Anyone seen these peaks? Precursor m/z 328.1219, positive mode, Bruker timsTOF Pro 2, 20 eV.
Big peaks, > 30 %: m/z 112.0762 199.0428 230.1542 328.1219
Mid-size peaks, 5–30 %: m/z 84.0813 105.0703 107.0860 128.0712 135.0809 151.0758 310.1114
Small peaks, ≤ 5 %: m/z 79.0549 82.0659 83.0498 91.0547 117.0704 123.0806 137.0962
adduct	[M+H]+
precursor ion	C15H22NO5S+
formula	C15H21NO5S
smiles	COc1cc(C)cc(C)c1S(=O)(=O)N1CC(C)C(C(=O)O)C1
